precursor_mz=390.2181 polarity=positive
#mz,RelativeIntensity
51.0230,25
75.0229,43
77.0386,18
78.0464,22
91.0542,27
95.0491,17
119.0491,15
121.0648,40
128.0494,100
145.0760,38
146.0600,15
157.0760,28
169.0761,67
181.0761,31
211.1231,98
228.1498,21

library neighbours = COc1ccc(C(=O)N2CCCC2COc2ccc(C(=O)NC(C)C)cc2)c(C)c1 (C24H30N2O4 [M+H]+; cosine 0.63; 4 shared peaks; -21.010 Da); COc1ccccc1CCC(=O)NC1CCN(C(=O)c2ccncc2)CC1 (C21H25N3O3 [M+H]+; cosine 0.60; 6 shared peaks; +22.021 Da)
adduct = [M+H]+
formula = C24H27N3O2
fragments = 211.1231 C14H15N2+, 169.0761 C11H9N2+, 128.0494 C9H6N+
smiles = COc1ccc(CCC(=O)N(c2nccc3ccccc23)C2CCCNC2)cc1
name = R-IMPP
instrument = Orbitrap ID-X, MSn scans merged into one pseudo-MS2
collision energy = NCE 20/40/45/60 merged
